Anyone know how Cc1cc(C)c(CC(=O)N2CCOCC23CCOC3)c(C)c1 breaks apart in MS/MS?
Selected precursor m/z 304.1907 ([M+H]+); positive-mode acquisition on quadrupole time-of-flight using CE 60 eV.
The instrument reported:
Dominant (>30%)	133.1019 [C10H13+], 105.0706 [C8H9+]
Intermediate (5-30%)	131.0863 [C10H11+], 118.0782 [C9H10+], 117.0706 [C9H9+], 115.0549 [C9H7+], 103.0551 [C8H7+], 91.0550 [C7H7+], 79.0553 [C6H7+], 77.0395 [C6H5+]
Minor (<5%)	93.0705 [C7H9+], 83.0501 [C5H7O+]
